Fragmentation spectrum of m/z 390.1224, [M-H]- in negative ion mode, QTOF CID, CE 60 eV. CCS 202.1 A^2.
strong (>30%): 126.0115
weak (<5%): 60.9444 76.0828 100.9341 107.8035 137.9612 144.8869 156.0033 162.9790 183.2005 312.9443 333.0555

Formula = C19H22ClN3O4
Smiles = Cc1c(C(=O)N(CCC(=O)O)C2CCOCC2)cnn1-c1ccccc1Cl
